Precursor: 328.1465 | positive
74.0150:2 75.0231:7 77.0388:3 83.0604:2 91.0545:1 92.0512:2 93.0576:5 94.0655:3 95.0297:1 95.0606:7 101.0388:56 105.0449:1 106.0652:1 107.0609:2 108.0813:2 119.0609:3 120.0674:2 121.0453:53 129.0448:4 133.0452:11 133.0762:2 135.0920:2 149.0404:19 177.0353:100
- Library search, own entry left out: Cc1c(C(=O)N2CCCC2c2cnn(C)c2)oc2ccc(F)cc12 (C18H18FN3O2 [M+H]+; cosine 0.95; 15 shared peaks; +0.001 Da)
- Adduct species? [M+H]+
- What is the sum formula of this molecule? C18H18FN3O2
- Formula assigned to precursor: C18H19FN3O2+
- Which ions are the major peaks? 177.0353 C10H6FO2+, 121.0453 C8H6F+, 101.0388 C8H5+
- Are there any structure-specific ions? 77.0388 = phenyl
- Connectivity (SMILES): Cc1c(C(=O)N2CCCC2c2cnn(C)c2)oc2c(F)cccc12
- Instrument: Bruker timsTOF Pro 2
- Which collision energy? 60 eV
- CCS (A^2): 184.4
